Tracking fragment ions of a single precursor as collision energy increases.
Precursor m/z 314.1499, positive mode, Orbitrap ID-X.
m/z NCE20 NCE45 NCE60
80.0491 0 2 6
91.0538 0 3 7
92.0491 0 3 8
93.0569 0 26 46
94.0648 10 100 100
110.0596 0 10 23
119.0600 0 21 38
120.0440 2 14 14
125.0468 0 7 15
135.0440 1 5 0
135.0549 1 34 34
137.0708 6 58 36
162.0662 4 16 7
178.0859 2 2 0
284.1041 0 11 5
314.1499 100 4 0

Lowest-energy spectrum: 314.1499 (C17H20N3O3+) on top. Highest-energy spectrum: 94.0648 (C6H8N+) on top.
adduct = [M+H]+
formula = C17H19N3O3
smiles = CCOc1ccc(C=NNC(=O)c2ccc(C)nc2)cc1OC
